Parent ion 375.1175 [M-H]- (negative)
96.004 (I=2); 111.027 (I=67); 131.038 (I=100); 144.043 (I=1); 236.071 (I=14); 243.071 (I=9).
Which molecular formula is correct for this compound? C22H20N2O2S
Determine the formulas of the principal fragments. 243.071 C14H13NOS-, 236.071 C15H10NO2-, 131.038 C8H5NO-, 111.027 C6H7S-
Molecular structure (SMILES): Cc1cc(C(=O)Nc2ccccc2COc2ccc(CC#N)cc2)sc1C
Title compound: N-(2-{[4-(cyanomethyl)phenoxy]methyl}phenyl)-4,5-dimethylthiophene-2-carboxamide
Instrument: Bruker timsTOF Pro 2
Collision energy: 40 eV
Collision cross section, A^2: 203.3
